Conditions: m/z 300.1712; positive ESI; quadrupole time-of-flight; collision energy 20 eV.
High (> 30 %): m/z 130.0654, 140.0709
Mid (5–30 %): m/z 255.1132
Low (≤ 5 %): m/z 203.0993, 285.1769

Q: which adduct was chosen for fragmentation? [M+H]+. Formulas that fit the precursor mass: C11H27Cl2N5 (-1.4 ppm), C8H23FN7O2P (+1.5 ppm), C17H21N3O2 (+1.8 ppm), C10H18FN9O (+7.0 ppm), C14H25N3O2S (-9.4 ppm); 23 CHNOPSFCl formulas within 10 ppm. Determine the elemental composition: C17H21N3O2. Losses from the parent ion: C2H7N (dimethylamine or ethylamine) to 255.1132. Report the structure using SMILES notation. CN(C)C(=O)C1CC1C(=O)N(C)Cc1cccc2[nH]ccc12.
